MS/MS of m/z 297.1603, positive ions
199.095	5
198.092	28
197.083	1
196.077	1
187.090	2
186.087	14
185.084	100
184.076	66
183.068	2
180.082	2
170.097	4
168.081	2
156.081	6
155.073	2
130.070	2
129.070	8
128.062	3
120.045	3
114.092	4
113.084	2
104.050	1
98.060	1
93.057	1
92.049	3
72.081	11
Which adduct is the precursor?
[M+H]+
Candidate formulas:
C12H26Cl2N4 (-1.4 ppm), C18H20N2O2 (+1.8 ppm), C10H24N4O4S (+4.0 ppm), C12H22F2N2O4 (-5.9 ppm); 24 CHNOPSFCl formulas within 10 ppm
MolecularFormula:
C18H20N2O2
The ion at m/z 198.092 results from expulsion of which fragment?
C5H9NO
Propose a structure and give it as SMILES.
c1cc(OCC(=O)N2CCCC2)ccc1Nc1ccccc1
Instrument:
Bruker timsTOF Pro 2
Energy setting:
40 eV
Collision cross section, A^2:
180.9
